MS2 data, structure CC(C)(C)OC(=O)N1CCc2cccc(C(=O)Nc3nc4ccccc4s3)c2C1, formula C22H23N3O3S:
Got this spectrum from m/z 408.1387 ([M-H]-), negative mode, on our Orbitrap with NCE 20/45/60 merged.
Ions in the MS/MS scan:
124.0219(24) | 149.0170(100) | 177.0483(19) | 308.0855(71) |
408.1378(35)
